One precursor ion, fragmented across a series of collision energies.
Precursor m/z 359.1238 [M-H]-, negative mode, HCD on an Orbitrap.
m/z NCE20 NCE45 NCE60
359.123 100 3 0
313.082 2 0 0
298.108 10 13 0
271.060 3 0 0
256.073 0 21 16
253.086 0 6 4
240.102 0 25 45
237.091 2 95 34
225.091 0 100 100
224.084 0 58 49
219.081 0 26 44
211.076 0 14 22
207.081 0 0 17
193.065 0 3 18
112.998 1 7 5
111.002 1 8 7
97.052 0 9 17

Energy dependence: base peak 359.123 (C18H19N2O6-) at low CE -> 225.091 (C15H13O2-) at high CE.
- Formula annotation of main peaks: 298.108 C17H16NO4-, 256.073 C15H12O4-, 240.102 C15H14NO2-, 237.091 C16H13O2-, 225.091 C15H13O2-, 224.084 C15H12O2-, 211.076 C14H11O2-, 193.065 C14H9O-
- Formula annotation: C18H20N2O6
- What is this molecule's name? L,L-dityrosine
- Suggested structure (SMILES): NC(Cc1ccc(O)c(-c2cc(CC(N)C(=O)O)ccc2O)c1)C(=O)O
